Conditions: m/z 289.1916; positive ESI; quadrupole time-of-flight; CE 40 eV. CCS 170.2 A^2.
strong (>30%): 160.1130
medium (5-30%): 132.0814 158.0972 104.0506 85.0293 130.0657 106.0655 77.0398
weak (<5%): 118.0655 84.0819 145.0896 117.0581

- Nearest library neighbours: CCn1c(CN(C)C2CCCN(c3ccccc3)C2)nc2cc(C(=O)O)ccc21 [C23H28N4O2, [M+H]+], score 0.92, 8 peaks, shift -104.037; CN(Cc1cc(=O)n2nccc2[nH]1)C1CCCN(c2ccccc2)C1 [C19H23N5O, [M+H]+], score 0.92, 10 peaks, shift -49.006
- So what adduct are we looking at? [M+H]+
- Exact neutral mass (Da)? 288.1838
- Possible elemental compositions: C10H24N8S (-0.5 ppm), C17H24N2O2 (+1.9 ppm), C14H25FN2O3 (-2.1 ppm), C12H24F4N2O (+6.4 ppm), C10H21FN8O (+7.2 ppm); 10 CHNOPSFCl formulas within 10 ppm
- Assigned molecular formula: C17H24N2O2
- Which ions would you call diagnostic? 84.0819 = tetrahydropyridinium (piperidine type), 77.0398 = phenyl
- How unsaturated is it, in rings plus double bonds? 7
- Structural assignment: CCOC1CC1C(=O)NC1CCCN(c2ccccc2)C1
